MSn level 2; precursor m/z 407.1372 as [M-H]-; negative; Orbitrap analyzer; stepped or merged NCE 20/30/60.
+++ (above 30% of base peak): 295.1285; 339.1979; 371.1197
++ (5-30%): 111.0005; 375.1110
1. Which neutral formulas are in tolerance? C10H23ClF2N8O5 (-0.8 ppm), C15H25ClF4N2O4 (+1.4 ppm), C20H25ClN2O5 (-1.8 ppm), C13H25ClN8O3S (-3.5 ppm); 81 CHNOPSFCl formulas within 5 ppm
2. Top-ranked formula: C20H25ClN2O5
3. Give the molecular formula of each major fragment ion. 375.1110 C19H20ClN2O4-, 295.1285 C14H19N2O5-, 111.0005 C6H4Cl-
4. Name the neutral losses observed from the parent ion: CH4O (methanol) to 375.1110
5. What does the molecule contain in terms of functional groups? ester; methoxy; primary amine; benzene ring; aryl chloride
6. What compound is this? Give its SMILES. CCOC(=O)C1=C(COCCN)NC(C)=C(C(=O)OC)C1c1ccccc1Cl
7. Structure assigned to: Levamlodipine
